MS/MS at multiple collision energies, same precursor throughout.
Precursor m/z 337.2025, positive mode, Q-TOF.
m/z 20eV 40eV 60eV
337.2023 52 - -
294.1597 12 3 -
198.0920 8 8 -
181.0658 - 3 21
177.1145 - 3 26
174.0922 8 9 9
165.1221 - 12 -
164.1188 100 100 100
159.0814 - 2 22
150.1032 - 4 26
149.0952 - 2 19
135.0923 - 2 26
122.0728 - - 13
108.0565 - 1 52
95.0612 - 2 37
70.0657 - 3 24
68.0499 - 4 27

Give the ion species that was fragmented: [M+H]+. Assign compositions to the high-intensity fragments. 294.1597 C18H20N3O+; 177.1145 C9H13N4+; 164.1188 C9H14N3+; 159.0814 C11H11O+; 150.1032 C8H12N3+; 122.0728 C6H8N3+; 108.0565 C5H6N3+; 95.0612 C5H7N2+. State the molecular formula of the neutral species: C20H24N4O. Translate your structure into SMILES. Cc1c(C(C)NCc2cnc(N3CCCC3)nc2)oc2ccccc12.
